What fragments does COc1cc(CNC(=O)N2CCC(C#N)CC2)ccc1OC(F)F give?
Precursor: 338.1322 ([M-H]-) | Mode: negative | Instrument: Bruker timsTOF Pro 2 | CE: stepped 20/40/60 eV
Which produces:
(107.062,72) "C6H7N2-",(109.077,52) "C6H9N2-",(150.056,42) "C8H8NO2-",(173.042,64) "C8H7F2O2-",(200.053,483) "C9H8F2NO2-",(213.024,126) "C9H5F2NO3-",(228.048,898) "C10H8F2NO3-",(338.133,999) "C16H18F2N3O3-"
